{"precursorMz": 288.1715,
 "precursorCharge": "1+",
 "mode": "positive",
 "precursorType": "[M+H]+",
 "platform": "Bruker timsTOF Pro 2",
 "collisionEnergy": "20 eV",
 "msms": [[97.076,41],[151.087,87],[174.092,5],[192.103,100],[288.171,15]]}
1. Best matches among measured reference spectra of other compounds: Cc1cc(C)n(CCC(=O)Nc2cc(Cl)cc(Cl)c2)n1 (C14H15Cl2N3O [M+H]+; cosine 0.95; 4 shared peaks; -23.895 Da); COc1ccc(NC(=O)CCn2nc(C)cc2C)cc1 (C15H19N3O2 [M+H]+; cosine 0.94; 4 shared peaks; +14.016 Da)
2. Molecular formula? C16H21N3O2
3. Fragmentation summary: 192.103 C11H14NO2+; 174.092 C11H12NO+; 151.087 C8H11N2O+; 97.076 C5H9N2+
4. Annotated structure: CCOc1ccc(NC(=O)CCn2nc(C)cc2C)cc1
